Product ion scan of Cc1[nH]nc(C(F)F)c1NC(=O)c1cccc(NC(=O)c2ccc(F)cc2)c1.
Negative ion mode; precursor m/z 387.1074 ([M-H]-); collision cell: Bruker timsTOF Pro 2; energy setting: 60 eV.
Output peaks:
+++ (30-100%): 95.030,128.037,158.024,197.058,223.061,224.071,251.059,254.061.
Collision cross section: 199.1
